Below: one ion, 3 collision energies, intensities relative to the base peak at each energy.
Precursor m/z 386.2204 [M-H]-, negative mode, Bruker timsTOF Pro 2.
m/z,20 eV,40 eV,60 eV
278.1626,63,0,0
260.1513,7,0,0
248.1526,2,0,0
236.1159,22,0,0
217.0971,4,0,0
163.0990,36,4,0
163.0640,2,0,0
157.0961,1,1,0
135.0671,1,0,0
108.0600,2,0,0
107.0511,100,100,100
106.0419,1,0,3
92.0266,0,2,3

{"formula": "C20H29N5O3", "smiles": "c12nnc(CNC(=O)N(CC(O)COc3cccc(C)c3)C(C)C)n1CCC2"}
